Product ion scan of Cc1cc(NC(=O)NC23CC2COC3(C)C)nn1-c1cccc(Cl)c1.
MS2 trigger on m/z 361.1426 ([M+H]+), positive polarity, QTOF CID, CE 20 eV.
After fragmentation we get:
98.0975=2 C6H12N+
110.0972=44 C7H12N+
111.0813=5 C7H11O+
128.1077=83 C7H14NO+
208.0646=5 C10H11ClN3+
234.0437=92 C11H9ClN3O+
251.0705=8 C11H12ClN4O+
300.1267=2
331.1324=9 C17H20ClN4O+
343.1329=37 C18H20ClN4O+
361.1428=100 C18H22ClN4O2+
CCS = 192.2
